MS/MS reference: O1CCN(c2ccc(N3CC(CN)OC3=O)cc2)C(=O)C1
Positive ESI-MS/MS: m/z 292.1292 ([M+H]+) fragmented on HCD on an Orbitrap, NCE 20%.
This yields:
Big peaks at m/z 292.1298, 56.0494.
Mid-size peaks at m/z 205.0974, 231.1132, 237.0872, 219.1131.
